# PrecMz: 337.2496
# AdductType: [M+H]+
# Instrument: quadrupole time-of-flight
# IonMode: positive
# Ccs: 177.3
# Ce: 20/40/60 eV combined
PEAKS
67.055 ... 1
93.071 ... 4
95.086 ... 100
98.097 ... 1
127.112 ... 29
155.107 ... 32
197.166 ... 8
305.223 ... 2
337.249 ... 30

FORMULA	C19H32N2O3
SMILES	COCCC1(C(=O)N2CCCC(C(=O)N3CCCC3)C2)CCCC1
